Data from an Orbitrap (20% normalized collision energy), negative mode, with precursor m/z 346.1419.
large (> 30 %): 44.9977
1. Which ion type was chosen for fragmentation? [M+HCOO]-
2. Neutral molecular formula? C16H19N3O3
3. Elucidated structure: O=C(NCc1cncc(-c2ccoc2)c1)NC1CCOCC1
